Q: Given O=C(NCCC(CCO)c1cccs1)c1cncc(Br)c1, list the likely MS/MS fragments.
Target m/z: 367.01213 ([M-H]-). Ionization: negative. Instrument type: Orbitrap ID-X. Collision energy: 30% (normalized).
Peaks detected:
strong (>30%): 78.91821 [Br-] 41.99796 [CNO-] 367.01202 [C15H16BrN2O2S-]
medium (5-30%): 198.95052 [C6H4BrN2O-] 155.94478 [C5H3BrN-] 210.05856 [C10H12NO2S-] 330.99054 [C15H12BrN2S-]
weak (<5%): 125.04235 [C7H9S-] 349.00226 328.99329
